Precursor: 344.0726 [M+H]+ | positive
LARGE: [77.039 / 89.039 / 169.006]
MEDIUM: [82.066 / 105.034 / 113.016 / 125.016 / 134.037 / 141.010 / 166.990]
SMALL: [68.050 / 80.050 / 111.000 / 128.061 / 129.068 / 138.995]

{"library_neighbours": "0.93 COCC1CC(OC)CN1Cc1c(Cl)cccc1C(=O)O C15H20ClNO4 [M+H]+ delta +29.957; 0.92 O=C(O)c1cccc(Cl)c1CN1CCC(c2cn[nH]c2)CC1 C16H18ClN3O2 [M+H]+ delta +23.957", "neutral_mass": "343.0645", "formula": "C15H18ClNO4S", "fragments": "169.006 C8H6ClO2+, 89.039 C7H5+, 77.039 C6H5+", "smiles": "O=C(O)c1cccc(Cl)c1CN(C1CC1)C1CCS(=O)(=O)C1", "instrument": "Bruker timsTOF Pro 2", "collision_energy": "60 eV", "ccs": "168.5"}
